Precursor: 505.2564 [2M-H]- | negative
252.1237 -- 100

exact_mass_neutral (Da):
253.1314
What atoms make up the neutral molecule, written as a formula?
C13H19NO4
Assign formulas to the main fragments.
252.1237 C13H18NO4-
IHD?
5
Instrument:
Bruker timsTOF Pro 2
Which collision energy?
60 eV
CCS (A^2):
217.4
